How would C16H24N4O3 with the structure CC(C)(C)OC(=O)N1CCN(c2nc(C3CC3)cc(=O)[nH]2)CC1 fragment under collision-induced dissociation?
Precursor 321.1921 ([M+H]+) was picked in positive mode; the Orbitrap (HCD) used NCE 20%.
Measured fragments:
57.070=5 [C4H9+]
178.097=3 [C9H12N3O+]
221.140=42 [C11H17N4O+]
265.130=100 [C12H17N4O3+]
